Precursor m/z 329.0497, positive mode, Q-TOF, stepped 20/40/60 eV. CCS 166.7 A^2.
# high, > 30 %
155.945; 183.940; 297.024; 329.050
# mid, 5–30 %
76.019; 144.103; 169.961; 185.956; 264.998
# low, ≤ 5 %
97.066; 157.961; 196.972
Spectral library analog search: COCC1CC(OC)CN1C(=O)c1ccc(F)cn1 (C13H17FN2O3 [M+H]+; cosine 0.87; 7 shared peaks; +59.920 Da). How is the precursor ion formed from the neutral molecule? [M+H]+. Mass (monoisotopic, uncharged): 328.0423. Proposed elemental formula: C13H17BrN2O3. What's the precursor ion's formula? C13H18BrN2O3+. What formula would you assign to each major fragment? 297.024 C12H14BrN2O2+; 264.998 C11H10BrN2O+; 185.956 C6H5BrNO+; 183.940 C6H3BrNO+; 155.945 C5H3BrN+. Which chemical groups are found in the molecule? amide; methoxy; pyridine; pyrrolidine; aryl bromide. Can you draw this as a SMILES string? COCC1CC(OC)CN1C(=O)c1cncc(Br)c1.
